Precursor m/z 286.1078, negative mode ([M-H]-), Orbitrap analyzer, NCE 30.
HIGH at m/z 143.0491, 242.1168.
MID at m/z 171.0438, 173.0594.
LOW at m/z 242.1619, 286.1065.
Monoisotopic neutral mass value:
287.1158
What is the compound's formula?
C16H17NO4
Which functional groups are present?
carboxylic acid, amide, phenol, benzene ring
SMILES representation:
c1(O)cc2ccccc2cc1C(=O)NC(C(=O)O)C(C)C
